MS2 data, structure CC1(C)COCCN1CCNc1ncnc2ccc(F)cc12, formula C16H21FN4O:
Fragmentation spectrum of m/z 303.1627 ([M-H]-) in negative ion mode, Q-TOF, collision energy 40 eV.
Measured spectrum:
135.0373:52 160.0317:54 161.0532:200 162.0471:999 162.0568:173 173.0387:62 173.0418:32 175.0538:97 175.0585:241 188.0608:421 231.1030:23 273.1559:20 303.1623:584
CCS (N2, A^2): 175.9
